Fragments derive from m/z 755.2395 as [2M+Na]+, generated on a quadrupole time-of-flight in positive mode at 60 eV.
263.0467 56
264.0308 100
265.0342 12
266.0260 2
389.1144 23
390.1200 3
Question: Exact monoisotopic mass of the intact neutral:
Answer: 366.1249
Question: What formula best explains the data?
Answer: C17H22N2O5S
Question: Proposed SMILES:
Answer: O=C(NC1(C(=O)O)CCCCC1)c1cccc(N2CCCS2(=O)=O)c1
